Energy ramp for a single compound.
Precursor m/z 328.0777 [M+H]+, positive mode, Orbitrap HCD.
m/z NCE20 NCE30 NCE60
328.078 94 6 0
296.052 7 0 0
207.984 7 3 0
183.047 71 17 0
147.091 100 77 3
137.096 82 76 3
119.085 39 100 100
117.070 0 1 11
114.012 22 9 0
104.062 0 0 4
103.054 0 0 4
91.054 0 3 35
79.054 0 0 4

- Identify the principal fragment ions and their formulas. 183.047 C9H11O2S+, 119.085 C9H11+, 117.070 C9H9+, 114.012 C3H4N3S+
- Give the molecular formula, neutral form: C13H17N3O3S2
- Elucidated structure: COCc1nnc(NS(=O)(=O)c2c(C)cc(C)cc2C)s1
